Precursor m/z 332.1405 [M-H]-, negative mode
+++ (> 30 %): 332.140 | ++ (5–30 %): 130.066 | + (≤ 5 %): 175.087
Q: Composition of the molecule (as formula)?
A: C20H19N3O2
Q: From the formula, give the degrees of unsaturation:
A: 13
Q: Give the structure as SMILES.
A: CC(C)c1nc2cc(NC(=O)Cc3c[nH]c4ccccc34)ccc2o1
Q: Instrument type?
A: Orbitrap ID-X
Q: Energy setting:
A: NCE 20
